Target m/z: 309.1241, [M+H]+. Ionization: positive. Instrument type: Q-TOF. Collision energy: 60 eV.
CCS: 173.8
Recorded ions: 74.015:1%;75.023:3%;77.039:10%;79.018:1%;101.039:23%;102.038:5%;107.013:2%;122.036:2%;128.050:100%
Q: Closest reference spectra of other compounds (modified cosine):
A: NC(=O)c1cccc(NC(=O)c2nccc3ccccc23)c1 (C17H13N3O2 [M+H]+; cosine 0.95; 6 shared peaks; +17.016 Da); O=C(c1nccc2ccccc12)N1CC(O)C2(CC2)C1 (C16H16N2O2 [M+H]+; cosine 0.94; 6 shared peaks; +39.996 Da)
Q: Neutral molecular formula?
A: C18H16N2O3
Q: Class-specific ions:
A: 77.039 = phenyl
Q: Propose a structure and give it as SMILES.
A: COc1cc(NC(=O)c2nccc3ccccc23)cc(OC)c1
Q: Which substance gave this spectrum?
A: N-(3,5-dimethoxyphenyl)isoquinoline-1-carboxamide
